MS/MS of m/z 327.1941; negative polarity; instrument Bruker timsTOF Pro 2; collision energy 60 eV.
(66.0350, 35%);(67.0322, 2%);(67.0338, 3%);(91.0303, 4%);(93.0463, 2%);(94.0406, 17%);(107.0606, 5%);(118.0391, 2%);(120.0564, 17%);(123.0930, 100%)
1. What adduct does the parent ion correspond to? [M-H]-
2. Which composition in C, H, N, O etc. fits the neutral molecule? C17H24N6O
3. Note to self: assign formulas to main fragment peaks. 123.0930 C7H11N2-; 120.0564 C6H6N3-; 107.0606 C6H7N2-; 94.0406 C4H4N3-; 66.0350 C4H4N-
4. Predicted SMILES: CC(C)Cc1cc(C(=O)N2CCCN(c3cccnn3)CC2)[nH]n1
5. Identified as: 1-[3-(2-methylpropyl)-1H-pyrazole-5-carbonyl]-4-(pyridazin-3-yl)-1,4-diazepane
